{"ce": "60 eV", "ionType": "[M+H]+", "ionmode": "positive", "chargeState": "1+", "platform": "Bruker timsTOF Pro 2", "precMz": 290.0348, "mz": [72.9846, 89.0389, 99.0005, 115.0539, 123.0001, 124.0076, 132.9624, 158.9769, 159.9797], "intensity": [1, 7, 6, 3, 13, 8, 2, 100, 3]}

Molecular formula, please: C12H13Cl2NO3
Output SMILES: CC(Cc1ccc(Cl)cc1Cl)C(=O)NCC(=O)O
Known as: 2-{2-[(2,4-dichlorophenyl)methyl]propanamido}acetic acid
